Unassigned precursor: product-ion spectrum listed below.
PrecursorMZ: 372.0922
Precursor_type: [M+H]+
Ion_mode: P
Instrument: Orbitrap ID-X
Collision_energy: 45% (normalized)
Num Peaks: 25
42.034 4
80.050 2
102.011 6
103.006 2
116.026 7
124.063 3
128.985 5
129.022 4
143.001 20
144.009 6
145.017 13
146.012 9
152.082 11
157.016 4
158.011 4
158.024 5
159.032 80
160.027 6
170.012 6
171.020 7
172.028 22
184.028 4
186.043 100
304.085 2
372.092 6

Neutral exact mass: 371.0848. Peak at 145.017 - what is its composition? C5H6ClN2O+. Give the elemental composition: C16H16ClF2N3O3. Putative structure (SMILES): COc1ncc(Cl)c(N2CCOC(c3ccc(OC(F)F)cc3)C2)n1.
